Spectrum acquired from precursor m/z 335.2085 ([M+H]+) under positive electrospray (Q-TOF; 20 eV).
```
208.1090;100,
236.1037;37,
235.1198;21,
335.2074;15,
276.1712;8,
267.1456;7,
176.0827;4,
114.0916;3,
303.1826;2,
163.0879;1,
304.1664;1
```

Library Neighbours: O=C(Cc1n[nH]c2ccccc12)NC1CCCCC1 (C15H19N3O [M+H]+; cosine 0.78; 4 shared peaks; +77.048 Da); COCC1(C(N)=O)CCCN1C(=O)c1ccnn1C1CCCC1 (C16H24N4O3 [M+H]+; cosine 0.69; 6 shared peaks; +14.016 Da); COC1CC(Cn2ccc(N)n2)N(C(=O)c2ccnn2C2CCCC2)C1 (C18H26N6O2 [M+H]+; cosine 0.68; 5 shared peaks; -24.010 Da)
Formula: C17H26N4O3
Fragments: 276.1712 C15H22N3O2+; 267.1456 C12H19N4O3+; 236.1037 C11H14N3O3+; 235.1198 C11H15N4O2+; 208.1090 C10H14N3O2+
Smiles: CNC(=O)C1(COC)CCCN1C(=O)c1ccnn1C1CCCC1
Name: 1-(1-cyclopentyl-1H-pyrazole-5-carbonyl)-2-(methoxymethyl)-N-methylpyrrolidine-2-carboxamide
